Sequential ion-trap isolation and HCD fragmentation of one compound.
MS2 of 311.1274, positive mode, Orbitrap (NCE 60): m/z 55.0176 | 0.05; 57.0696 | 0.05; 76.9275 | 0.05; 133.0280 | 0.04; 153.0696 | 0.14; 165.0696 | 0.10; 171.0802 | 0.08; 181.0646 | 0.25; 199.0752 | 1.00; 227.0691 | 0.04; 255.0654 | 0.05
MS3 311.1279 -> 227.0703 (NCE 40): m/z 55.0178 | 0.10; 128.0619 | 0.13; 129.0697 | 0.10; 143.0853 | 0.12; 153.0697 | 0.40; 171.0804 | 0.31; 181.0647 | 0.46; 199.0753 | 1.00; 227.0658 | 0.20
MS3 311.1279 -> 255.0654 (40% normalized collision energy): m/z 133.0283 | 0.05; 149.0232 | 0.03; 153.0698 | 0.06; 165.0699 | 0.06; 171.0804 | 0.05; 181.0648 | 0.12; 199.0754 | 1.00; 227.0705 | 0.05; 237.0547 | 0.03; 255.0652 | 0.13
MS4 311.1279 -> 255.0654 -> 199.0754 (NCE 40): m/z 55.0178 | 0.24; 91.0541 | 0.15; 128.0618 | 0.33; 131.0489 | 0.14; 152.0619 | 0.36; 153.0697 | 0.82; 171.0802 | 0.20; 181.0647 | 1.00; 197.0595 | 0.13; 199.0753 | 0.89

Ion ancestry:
C19H19O4+ -(C5H8O)-> C14H11O3+
C19H19O4+ -(C4H8)-> C15H11O4+ -(C2O2)-> C13H11O2+
adduct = [M+H]+
formula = C19H18O4
smiles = CCCCOc1ccc(-c2cc3ccc(O)cc3oc2=O)cc1
name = 3-(4-butoxyphenyl)-7-hydroxychromen-2-one
